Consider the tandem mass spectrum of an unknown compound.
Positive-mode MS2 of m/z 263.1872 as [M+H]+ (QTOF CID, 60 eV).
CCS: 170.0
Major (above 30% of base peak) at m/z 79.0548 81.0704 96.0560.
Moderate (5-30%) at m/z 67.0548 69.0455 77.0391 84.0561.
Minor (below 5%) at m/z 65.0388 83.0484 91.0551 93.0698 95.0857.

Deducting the [M+H]+ adduct from the precursor gives 263.1872 - 1.0073 = 262.1799 Da.
Against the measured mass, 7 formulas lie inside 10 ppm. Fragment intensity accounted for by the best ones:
C14H22N4O +2.1 ppm, 100%
C11H23FN4O2 -2.2 ppm, 72%
C7H19FN10 +8.0 ppm, 93%
Top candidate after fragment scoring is C14H22N4O at +2.1 ppm with RDBE 6.
Working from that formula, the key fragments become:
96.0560 C4H6N3+, loss of C10H17NO
84.0561 C3H6N3+, loss of C11H17NO
81.0704 C6H9+, loss of C8H14N4O
79.0548 C6H7+, loss of C8H16N4O
69.0455 C3H5N2+, loss of C11H18N2O
67.0548 C5H7+, loss of C9H16N4O
65.0388 C5H5+, loss of C9H18N4O
Candidate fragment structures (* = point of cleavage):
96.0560 *Cn1nccc1N
84.0561 *n1nccc1N
81.0704 *CC1CCC(*)C1
79.0548 *CC1CCC(*)C1
What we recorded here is 2-(5-amino-1H-pyrazol-1-yl)-N-(1-{bicyclo[2.2.1]heptan-2-yl}ethyl)acetamide, with formula C14H22N4O and SMILES CC(NC(=O)Cn1nccc1N)C1CC2CCC1C2.
